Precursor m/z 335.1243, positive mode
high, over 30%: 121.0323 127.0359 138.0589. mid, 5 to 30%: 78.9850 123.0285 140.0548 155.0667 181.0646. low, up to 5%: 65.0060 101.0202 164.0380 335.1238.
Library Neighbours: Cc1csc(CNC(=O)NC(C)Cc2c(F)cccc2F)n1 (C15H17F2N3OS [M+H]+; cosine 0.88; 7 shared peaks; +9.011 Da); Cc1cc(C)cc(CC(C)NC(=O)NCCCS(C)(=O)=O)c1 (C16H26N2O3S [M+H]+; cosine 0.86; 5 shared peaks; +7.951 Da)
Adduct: [M+H]+
Candidate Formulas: C14H20F2N2O3S (+2.3 ppm), C14H17F3N2O4 (+8.9 ppm), C11H16F2N6O4 (-9.2 ppm), C9H19ClN10S (-9.9 ppm); 78 CHNOPSFCl formulas within 10 ppm
Formula: C14H20F2N2O3S
Smiles: CCC(NC(=O)NCCCS(C)(=O)=O)c1cc(F)ccc1F
Name: 1-[1-(2,5-difluorophenyl)propyl]-3-(3-methanesulfonylpropyl)urea
Instrument: Bruker timsTOF Pro 2
Collision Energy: stepped 20/40/60 eV
Ccs: 172.6
